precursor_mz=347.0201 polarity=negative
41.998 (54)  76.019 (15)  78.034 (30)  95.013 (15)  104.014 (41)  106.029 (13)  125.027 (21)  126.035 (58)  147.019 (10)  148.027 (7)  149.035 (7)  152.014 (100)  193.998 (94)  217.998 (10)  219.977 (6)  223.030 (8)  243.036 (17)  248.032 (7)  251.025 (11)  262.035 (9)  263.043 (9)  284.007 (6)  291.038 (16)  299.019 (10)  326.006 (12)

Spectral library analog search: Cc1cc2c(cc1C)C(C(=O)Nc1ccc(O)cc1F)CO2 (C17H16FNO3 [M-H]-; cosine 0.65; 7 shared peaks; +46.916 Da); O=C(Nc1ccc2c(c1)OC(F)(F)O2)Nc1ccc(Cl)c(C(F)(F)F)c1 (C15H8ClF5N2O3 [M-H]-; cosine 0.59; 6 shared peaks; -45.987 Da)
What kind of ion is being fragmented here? [M-H]-
What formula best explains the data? C14H9ClF4N2O2
Give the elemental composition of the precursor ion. C14H8ClF4N2O2-
Marker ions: 41.998 = cyanate
Sum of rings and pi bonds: 9
Anyone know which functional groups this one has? phenol, urea, benzene ring, trifluoromethyl, aryl fluoride, aryl chloride
Q: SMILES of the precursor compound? O=C(Nc1ccc(Cl)c(C(F)(F)F)c1)Nc1ccc(O)cc1F
Which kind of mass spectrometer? Orbitrap ID-X
CE: NCE 60
